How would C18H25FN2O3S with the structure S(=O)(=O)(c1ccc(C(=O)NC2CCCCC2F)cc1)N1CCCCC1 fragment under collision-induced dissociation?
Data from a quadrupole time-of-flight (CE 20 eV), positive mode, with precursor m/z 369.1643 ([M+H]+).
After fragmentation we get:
strong (>30%): 252.069 [C12H14NO3S+] 349.158 [C18H25N2O3S+] 369.165 [C18H26FN2O3S+]
medium (5-30%): 269.096 [C12H17N2O3S+]
weak (<5%): 188.108 [C12H14NO+]
